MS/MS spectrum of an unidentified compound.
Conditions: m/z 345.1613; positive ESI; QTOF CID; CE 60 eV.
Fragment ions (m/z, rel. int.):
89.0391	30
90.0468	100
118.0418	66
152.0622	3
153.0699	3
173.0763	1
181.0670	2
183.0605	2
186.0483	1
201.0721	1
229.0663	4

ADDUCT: [M+H]+
FORMULA: C19H21FN2O3
SMILES: CC(NC(=O)c1cccc(COc2cccc(F)c2)c1)C(=O)N(C)C
